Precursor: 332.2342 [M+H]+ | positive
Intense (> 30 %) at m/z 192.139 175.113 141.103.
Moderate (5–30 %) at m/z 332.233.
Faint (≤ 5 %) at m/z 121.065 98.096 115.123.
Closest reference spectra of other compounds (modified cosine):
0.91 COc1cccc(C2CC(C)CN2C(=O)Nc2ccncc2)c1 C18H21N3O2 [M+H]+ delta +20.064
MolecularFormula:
C19H29N3O2
Anyone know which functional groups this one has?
methoxy, secondary amine, urea, benzene ring, piperidine
Translate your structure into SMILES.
COc1ccccc1C1(CNC(=O)NCC2CCNCC2)CCC1
Give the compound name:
3-{[1-(2-methoxyphenyl)cyclobutyl]methyl}-1-[(piperidin-4-yl)methyl]urea
MS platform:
Bruker timsTOF Pro 2
Which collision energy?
20 eV
CCS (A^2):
180.3
